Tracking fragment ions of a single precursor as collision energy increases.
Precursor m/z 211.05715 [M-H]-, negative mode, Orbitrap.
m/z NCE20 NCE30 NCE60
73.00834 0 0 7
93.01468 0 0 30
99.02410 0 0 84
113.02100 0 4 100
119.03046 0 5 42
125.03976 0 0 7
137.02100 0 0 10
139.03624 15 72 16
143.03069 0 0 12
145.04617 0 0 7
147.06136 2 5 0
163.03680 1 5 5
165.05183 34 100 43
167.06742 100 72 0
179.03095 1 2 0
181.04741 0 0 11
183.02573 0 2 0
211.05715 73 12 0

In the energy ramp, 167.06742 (C10H9F2-) starts as the base peak and 113.02100 (C6H3F2-) ends as it.
FRAGMENTS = 181.04741 C10H7F2O-, 167.06742 C10H9F2-, 165.05183 C10H7F2-, 143.03069 C10H4F-, 139.03624 C8H5F2-, 119.03046 C8H4F-, 113.02100 C6H3F2-, 99.02410 C8H3-
FORMULA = C11H10F2O2
SMILES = CC1(c2ccc(F)c(F)c2)CC1C(=O)O
